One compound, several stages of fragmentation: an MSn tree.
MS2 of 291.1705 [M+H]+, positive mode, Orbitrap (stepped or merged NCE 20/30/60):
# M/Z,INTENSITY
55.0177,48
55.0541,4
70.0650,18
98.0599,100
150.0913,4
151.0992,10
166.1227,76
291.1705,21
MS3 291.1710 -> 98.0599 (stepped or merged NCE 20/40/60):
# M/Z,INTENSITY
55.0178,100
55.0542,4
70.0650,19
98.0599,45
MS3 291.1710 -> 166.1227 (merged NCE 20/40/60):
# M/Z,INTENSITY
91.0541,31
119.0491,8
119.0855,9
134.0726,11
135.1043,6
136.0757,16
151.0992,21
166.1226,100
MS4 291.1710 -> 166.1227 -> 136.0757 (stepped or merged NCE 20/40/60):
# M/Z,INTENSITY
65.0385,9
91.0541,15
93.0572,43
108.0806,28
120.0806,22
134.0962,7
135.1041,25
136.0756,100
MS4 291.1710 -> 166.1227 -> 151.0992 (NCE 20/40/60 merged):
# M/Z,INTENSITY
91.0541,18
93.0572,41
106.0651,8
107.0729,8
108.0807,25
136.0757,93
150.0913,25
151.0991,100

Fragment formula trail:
C16H23N2O3+ -(C11H15NO2)-> C5H8NO+
C16H23N2O3+ -(C6H7NO2)-> C10H16NO+ -(C2H6)-> C8H10NO+
C16H23N2O3+ -(C6H7NO2)-> C10H16NO+ -(CH3)-> C9H13NO+
Formula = C16H22N2O3
Smiles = COc1cc(C)c(NC(=O)C2CCCC(=O)N2)c(C)c1C
